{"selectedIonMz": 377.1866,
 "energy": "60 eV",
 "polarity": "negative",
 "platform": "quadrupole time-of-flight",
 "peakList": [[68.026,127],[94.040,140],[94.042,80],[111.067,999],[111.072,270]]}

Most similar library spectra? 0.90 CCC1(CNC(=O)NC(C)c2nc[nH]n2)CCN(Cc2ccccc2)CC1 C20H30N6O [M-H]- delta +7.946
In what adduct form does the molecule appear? [M+Cl]-
How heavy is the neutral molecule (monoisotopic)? 342.2168
Proposed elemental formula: C18H26N6O
Please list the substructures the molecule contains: tertiary amine, urea, benzene ring, piperidine
Deduced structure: CC(NC(=O)NCC1CCN(Cc2ccccc2)CC1)c1nc[nH]n1
